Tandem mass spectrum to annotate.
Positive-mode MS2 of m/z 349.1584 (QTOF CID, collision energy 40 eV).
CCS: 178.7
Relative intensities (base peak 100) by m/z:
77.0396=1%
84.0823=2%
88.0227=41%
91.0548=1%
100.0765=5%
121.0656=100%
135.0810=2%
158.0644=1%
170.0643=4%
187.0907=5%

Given [M+H]+, one obtains M = 349.1584 - 1.0073 = 348.1511 Da.
Candidate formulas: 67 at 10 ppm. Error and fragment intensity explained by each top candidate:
C11H24N8OS2 -0.9 ppm, 100%
C18H24N2O3S +1.0 ppm, 100%
C15H25FN2O4S -2.2 ppm, 100%
On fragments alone C18H24N2O3S and C11H24N8OS2 are a draw. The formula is C18H24N2O3S (+1.0 ppm, RDBE 8).
Given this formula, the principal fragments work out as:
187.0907 C8H15N2OS+, loss of C10H10O2
170.0643 C8H12NOS+, loss of C10H13NO2
121.0656 C8H9O+, loss of C10H16N2O2S; methoxybenzyl
100.0765 C5H10NO+, loss of C13H15NO2S
88.0227 C3H6NS+, loss of C15H19NO3
Conclusion: N-(cyclopropylmethyl)-3-[3-(4-methoxyphenyl)propanoyl]-1,3-thiazolidine-4-carboxamide, C18H24N2O3S, COc1ccc(CCC(=O)N2CSCC2C(=O)NCC2CC2)cc1.
